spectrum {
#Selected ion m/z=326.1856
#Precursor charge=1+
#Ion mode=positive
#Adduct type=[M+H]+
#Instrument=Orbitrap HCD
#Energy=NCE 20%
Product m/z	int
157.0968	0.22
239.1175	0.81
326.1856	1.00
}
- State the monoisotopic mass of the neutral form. 325.1790
- Assigned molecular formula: C19H23N3O2
- Can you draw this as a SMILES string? C1CN(CCNC(=O)N(c2ccccc2)c2ccccc2)CCO1
- Compound: 3-(2-morpholinoethyl)-1,1-diphenylurea
